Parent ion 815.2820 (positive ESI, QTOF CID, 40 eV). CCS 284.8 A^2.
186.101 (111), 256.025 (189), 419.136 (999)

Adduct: [2M+Na]+
Formula: C20H21ClN6O
Name: N-[1-(4-chlorophenyl)-5-methyl-1H-pyrazol-3-yl]-4-(pyrimidin-4-yl)piperidine-1-carboxamide
Smiles: Cc1cc(NC(=O)N2CCC(c3ccncn3)CC2)nn1-c1ccc(Cl)cc1
